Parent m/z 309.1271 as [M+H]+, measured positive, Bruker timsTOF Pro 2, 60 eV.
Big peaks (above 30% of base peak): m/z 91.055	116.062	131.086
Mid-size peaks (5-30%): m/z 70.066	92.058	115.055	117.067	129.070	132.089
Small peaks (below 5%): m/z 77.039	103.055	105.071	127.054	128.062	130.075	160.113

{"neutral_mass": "308.1195", "formula": "C15H20N2O3S", "rdbe": "7", "groups": "amide; sulfonamide; benzene ring; pyrrolidine", "smiles": "NS(=O)(=O)C1CCN(C(=O)Cc2ccc3c(c2)CCC3)C1", "name": "1-[2-(2,3-dihydro-1H-inden-5-yl)acetyl]pyrrolidine-3-sulfonamide"}
